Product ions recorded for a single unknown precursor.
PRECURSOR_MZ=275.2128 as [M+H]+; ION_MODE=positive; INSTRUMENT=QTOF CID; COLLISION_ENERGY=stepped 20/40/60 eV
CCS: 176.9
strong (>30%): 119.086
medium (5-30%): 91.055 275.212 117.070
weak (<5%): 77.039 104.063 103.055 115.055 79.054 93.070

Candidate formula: C17H26N2O
2D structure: Cc1cccc(CNCC2CCC(C(N)=O)CC2)c1C
